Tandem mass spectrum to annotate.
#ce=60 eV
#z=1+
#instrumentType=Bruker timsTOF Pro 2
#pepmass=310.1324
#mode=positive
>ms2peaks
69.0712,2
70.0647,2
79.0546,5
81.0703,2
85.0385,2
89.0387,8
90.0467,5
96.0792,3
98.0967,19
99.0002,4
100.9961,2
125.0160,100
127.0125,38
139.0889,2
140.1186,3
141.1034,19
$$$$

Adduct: [M+H]+
Formula: C15H20ClN3O2
Smiles: NC(=O)NCC1CCCCN1C(=O)Cc1ccccc1Cl
